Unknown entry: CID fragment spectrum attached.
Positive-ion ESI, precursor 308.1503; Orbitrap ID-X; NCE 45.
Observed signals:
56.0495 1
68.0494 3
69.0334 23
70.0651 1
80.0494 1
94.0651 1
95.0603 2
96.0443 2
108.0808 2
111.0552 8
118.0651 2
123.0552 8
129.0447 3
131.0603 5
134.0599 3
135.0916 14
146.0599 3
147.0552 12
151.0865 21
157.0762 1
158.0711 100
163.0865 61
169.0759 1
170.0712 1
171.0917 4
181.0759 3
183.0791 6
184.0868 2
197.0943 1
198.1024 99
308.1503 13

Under [M+H]+, neutral M equals 308.1503 - 1.0073 = 307.1430 Da.
5 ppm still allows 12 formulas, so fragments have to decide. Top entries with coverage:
C9H18F5N5O -0.4 ppm, 28%
C17H17N5O -0.9 ppm, 100%
C9H19ClFN9 -1.9 ppm, 34%
C11H22ClF4N3 -2.7 ppm, 25%
C14H18FN5O2 -4.7 ppm, 99%
Fragment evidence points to C17H17N5O; deviation -0.9 ppm, 12 rings plus double bonds.
Fragment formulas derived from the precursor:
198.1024 C12H12N3+, loss of C5H6N2O
163.0865 C9H11N2O+, loss of C8H7N3
158.0711 C9H8N3+, loss of C8H10N2O
151.0865 C8H11N2O+, loss of C9H7N3
135.0916 C8H11N2+, loss of C9H7N3O
Each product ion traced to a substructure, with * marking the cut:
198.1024 *CC1CN(c2cnc3ccccc3n2)C1
163.0865 *CC(C*)Cn1nc(C)ccc1=O
ID: Cc1ccc(=O)n(CC2CN(c3cnc4ccccc4n3)C2)n1  FORMULA: C17H17N5O
